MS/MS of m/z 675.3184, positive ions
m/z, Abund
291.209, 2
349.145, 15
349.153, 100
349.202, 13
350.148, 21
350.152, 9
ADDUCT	[2M+Na]+
FORMULA	C19H22N2O3
INSTRUMENT	Bruker timsTOF Pro 2
COLLISION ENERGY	20 eV
CCS	251.3
